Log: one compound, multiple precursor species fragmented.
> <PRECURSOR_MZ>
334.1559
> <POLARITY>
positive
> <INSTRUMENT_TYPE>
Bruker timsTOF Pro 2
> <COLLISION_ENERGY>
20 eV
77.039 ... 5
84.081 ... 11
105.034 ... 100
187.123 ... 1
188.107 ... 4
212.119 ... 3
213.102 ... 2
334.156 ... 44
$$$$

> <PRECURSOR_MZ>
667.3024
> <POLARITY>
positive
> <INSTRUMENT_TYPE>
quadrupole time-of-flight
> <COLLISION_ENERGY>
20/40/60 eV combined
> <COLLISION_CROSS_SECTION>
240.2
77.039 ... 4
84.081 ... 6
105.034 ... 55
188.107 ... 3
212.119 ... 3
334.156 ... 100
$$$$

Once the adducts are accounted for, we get 333.1486 from 334.1559 as [M+H]+, 333.1476 from 667.3024 as [2M+H]+.
FORMULA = C20H19N3O2
FRAGMENTS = from the [M+H]+ precursor, 212.119 C13H14N3+; 188.107 C12H14NO+; 105.034 C7H5O+; 84.081 C5H10N+; 77.039 C6H5+
SMILES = N#Cc1cccc(C(=O)NC2CCCN(C(=O)c3ccccc3)C2)c1
